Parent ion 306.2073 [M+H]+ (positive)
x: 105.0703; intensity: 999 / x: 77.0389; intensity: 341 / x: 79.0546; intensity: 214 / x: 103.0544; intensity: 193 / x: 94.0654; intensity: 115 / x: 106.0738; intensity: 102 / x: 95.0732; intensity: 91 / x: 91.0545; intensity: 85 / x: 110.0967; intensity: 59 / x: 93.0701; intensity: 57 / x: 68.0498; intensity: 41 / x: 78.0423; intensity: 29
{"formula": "C18H27NO3", "smiles": "O(CC)C1CC(O)(CNC(=O)C(C)c2ccccc2)C1(C)C", "instrument": "Bruker timsTOF Pro 2", "collision_energy": "60 eV", "ccs": "173.8"}
